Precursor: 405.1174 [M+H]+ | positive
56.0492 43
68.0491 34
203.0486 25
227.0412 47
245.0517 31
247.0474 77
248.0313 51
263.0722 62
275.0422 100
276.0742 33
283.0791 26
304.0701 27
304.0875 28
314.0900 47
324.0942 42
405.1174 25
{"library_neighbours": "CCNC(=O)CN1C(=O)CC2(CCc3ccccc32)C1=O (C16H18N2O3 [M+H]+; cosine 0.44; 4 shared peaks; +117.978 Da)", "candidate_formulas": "C12H24N2O11S (+0.1 ppm), C19H15F3N4O3 (+1.2 ppm), C15H20F4O8 (+1.7 ppm), C20H24Cl2F2O2 (-5.0 ppm); 100 CHNOPSFCl formulas within 5 ppm", "formula": "C19H15F3N4O3", "fragments": "324.0942 C18H12F2N3O+; 314.0900 C17H11F3N3+; 275.0422 C14H6F3N2O+; 247.0474 C13H6F3N2+; 56.0492 C3H6N+", "smiles": "c1(N2CCC(N)C2)nc2c(cc1F)c(=O)c(C(=O)O)cn2-c1ccc(F)cc1F", "name": "Tosufloxacin", "instrument": "Orbitrap ID-X", "collision_energy": "60% (normalized)"}
